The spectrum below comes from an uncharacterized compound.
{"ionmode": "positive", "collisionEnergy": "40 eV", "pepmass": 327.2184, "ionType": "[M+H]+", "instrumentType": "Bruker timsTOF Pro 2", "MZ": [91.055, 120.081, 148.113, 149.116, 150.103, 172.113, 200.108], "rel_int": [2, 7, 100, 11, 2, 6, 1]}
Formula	C19H26N4O
Smiles	CN(CC)C(C(=O)N1CCCC1Cn1cccn1)c1ccccc1
